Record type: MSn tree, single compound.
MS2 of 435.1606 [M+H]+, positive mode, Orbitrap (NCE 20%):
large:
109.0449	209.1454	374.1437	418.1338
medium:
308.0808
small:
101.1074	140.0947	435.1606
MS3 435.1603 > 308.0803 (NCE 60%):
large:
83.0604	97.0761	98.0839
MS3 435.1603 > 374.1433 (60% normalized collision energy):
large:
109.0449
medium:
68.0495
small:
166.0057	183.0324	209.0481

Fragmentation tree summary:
C21H25ClFN4O3+ -(C7H10FN)-> C14H15ClN3O3+
C21H25ClFN4O3+ -(CH3NO2)-> C20H22ClFN3O+
- Which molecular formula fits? C21H24ClFN4O3
- Class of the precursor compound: Benzenoids > Benzene and substituted derivatives > N-phenylureas
- SMILES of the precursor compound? CC1CN(Cc2ccc(F)cc2)CCN1C(=O)COc1ccc(Cl)cc1NC(N)=O
